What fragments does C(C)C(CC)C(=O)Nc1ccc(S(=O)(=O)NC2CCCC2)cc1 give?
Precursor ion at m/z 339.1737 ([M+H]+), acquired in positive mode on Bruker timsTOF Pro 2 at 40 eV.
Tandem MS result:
- W 0-5%: 162.1290 140.0173
- M 5-30%: 271.1124 254.0851 192.1389 94.0657 71.0870
- S 30-100%: 190.1239 156.0123 108.0455 93.0583 92.0506
